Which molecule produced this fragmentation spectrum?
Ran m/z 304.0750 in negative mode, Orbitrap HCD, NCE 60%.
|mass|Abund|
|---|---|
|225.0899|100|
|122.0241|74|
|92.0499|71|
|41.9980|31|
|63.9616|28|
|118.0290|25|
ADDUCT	[M-H]-
FORMULA	C14H15N3O3S
GROUPS	amide; sulfone; benzene ring; pyrimidine
SMILES	Cc1cc(C)nc(C(=O)Nc2ccc(S(C)(=O)=O)cc2)n1
